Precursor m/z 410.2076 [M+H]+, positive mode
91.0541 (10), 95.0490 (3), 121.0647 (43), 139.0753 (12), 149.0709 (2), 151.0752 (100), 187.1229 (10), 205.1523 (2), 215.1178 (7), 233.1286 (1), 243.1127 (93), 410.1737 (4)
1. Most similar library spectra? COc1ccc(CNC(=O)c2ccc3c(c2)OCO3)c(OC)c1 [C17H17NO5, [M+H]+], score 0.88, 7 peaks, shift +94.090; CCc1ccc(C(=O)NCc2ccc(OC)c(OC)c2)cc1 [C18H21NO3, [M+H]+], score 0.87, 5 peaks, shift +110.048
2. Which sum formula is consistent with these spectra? C23H27N3O4
3. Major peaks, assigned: 243.1127 C14H15N2O2+, 151.0752 C9H11O2+, 121.0647 C8H9O+
4. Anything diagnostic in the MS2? 121.0647 = methoxybenzyl, 91.0541 = benzyl/tropylium
5. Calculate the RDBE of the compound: 12
6. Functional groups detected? amide; lactam; methoxy; aniline nitrogen; benzene ring; piperidine
7. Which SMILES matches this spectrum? COc1ccc(CNC(=O)c2ccc3c(c2)N(C)C(=O)C2CCCCN32)c(OC)c1
8. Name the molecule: N-[(2,4-DIMETHOXYPHENYL)METHYL]-5-METHYL-6-OXO-5H,6H,6AH,7H,8H,9H,10H-PYRIDO[1,2-A]QUINOXALINE-3-CARBOXAMIDE
9. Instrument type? Orbitrap ID-X
10. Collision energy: merged NCE 20/30/60
